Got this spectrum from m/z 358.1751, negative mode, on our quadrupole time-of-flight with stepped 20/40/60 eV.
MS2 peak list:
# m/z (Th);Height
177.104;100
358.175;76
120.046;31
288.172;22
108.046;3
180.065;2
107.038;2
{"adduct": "[M-H]-", "fragments": "288.172 C16H22N3O2-, 120.046 C7H6NO-", "formula": "C17H24F3N3O2", "smiles": "CCC(C)C(NC(=O)N1CCN(c2cccc(O)c2)CC1)C(F)(F)F"}
